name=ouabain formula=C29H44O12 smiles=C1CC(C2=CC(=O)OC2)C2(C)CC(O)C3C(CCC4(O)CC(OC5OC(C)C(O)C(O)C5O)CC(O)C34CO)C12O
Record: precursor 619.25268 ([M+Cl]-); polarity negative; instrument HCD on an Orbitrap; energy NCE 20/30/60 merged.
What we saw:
59.01330|0.52[C2H3O2-] 85.02892|0.07[C4H5O2-] 89.02384|0.09[C3H5O3-] 101.02364|0.08[C4H5O3-] 103.03936|0.07[C4H7O3-]
135.08084|0.07[C9H11O-] 161.09698|0.06[C11H13O-] 163.06056|0.13[C6H11O5-] 178.06261|0.06[C10H10O3-] 179.07044|0.17[C10H11O3-]
309.18475|0.07 353.17438|0.27 371.18519|0.38 401.19611|0.10[C23H29O6-] 419.20682|0.47[C23H31O7-]
437.21726|0.15[C23H33O8-] 583.27455|0.22[C29H43O12-] 619.25090|1.00
